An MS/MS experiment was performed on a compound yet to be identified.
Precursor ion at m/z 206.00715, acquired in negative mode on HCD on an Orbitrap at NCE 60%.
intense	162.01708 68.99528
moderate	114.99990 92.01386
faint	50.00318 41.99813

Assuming [M-H]-, subtracting the adduct gives 206.00715 + 1.0073 = 207.0144 Da for the neutral.
4 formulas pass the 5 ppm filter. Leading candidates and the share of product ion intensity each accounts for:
C7H4F3NO3 +0.5 ppm, 100%
C13H5NS +0.8 ppm, 3%
C5H9N3O2S2 +3.9 ppm, 44%
C10H6FNOS -4.8 ppm, 19%
Checked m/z 68.99528 again - fits CF3- under C7H4F3NO3, nothing fits under C5H9N3O2S2.
Chosen: C7H4F3NO3. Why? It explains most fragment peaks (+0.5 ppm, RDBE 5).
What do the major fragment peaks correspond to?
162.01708 C6H3F3NO-, loss of carbon dioxide (CO2)
92.01386 C5H2NO-, loss of C2HF3O2
68.99528 CF3-, loss of C6H3NO3
41.99813 CNO-, loss of C6H3F3O2; cyanate
Our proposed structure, O=C(O)c1ccc(C(F)(F)F)[nH]c1=O, matches the formula C7H4F3NO3.
